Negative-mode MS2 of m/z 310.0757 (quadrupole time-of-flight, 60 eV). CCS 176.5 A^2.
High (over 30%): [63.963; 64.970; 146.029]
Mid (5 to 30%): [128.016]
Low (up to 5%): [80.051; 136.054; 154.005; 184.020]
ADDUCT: [M-H]-
CANDIDATE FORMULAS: C14H17NO5S (+0.7 ppm), C6H17Cl2F2N7O (-3.2 ppm), C8H18N5O4PS (+4.1 ppm), C12H20ClFNO3P (-7.6 ppm), C14H18ClN3OS (-9.4 ppm); 53 CHNOPSFCl formulas within 10 ppm
FORMULA: C14H17NO5S
RDBE: 7
SMILES: COCc1cc(C(=O)O)cc(S(=O)(=O)NC2C=CCC2)c1
